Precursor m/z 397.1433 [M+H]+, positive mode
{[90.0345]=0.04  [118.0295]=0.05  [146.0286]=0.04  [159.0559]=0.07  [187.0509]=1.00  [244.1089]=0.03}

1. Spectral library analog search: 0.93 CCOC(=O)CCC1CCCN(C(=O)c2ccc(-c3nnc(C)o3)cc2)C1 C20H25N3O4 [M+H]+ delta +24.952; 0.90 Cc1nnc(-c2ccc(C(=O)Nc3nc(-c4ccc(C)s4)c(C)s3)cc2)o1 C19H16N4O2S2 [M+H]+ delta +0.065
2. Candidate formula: C21H21ClN4O2
3. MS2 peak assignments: 244.1089 C13H14N3O2+, 187.0509 C10H7N2O2+, 159.0559 C9H7N2O+, 118.0295 C7H4NO+, 90.0345 C6H4N+
4. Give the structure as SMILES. Cc1nnc(-c2ccc(C(=O)N3CCCN(c4ccccc4Cl)CC3)cc2)o1
5. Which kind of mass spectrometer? Bruker timsTOF Pro 2
6. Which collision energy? 40 eV
7. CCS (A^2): 196.9
